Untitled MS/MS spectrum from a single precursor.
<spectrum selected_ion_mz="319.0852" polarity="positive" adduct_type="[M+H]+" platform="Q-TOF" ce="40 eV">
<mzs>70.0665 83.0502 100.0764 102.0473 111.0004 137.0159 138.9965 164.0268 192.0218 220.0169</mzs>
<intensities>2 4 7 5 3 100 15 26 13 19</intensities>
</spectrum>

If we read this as [M+H]+, the neutral should be 319.0852 - 1.0073 = 318.0779 Da.
Candidates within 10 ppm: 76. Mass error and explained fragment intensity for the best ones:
C16H15ClN2O3 +2.5 ppm, 99%
C15H15N2O4P +3.1 ppm, 91%
C14H11FN4O4 +4.7 ppm, 91%
C11H16Cl2N6O +5.2 ppm, 92%
C12H13F3N4OS +5.4 ppm, 92%
We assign C16H15ClN2O3, which fits the MS/MS peaks best (+2.5 ppm; RDBE = 10).
Top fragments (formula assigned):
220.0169 C11H7ClNO2+, loss of C5H9NO
192.0218 C10H7ClNO+, loss of C6H9NO2
164.0268 C9H7ClN+, loss of C7H9NO3
111.0004 C6H4Cl+, loss of C10H12N2O3
100.0764 C5H10NO+, loss of C11H6ClNO2
83.0502 C5H7O+, loss of C11H9ClN2O2
Substructure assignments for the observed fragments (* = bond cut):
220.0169 *C(=O)Cc1coc(-c2ccc(Cl)cc2)n1
192.0218 *Cc1coc(-c2ccc(Cl)cc2)n1
111.0004 *c1ccc(Cl)cc1
100.0764 *NC1C2COCC21
Confirmed: O=C(Cc1coc(-c2ccc(Cl)cc2)n1)NC1C2COCC21 (C16H15ClN2O3).
